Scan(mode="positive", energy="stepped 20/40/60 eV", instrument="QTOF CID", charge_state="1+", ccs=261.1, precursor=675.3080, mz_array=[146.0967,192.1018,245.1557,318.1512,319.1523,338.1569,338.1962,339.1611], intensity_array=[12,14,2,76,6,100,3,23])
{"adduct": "[2M+H]+", "neutral_mass": "337.1489", "formula": "C18H21F2NO3", "fragments": "192.1018 C11H14NO2+, 146.0967 C10H12N+", "smiles": "O=C(C1CCC(F)(F)CC1)N1CCC(C(=O)O)(c2ccccc2)C1", "name": "1-(4,4-difluorocyclohexanecarbonyl)-3-phenylpyrrolidine-3-carboxylic acid"}
